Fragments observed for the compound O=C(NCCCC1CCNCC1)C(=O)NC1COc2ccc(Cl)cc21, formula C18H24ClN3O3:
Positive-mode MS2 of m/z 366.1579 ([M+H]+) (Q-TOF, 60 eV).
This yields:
125.0159;100,153.0109;14,89.0393;7,169.1342;5,99.0004;4
